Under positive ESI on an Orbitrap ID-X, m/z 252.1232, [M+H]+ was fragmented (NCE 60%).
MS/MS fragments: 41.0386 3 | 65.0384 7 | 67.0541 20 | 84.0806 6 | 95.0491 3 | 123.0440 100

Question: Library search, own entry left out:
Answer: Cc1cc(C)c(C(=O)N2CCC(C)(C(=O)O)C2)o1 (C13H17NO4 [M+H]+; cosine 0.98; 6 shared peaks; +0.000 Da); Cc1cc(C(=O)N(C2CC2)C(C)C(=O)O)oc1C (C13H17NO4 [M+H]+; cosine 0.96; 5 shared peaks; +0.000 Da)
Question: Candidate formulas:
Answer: C13H17NO4 (+0.7 ppm), C10H18FNO5 (-3.9 ppm), C14H13N5 (-4.7 ppm), C7H18N5O3P (+4.8 ppm); 6 CHNOPSFCl formulas within 5 ppm
Question: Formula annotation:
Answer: C13H17NO4
Question: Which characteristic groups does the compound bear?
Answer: carboxylic acid, amide, piperidine, furan
Question: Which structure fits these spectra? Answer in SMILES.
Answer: Cc1cc(C)c(C(=O)N2CCCCC2C(=O)O)o1
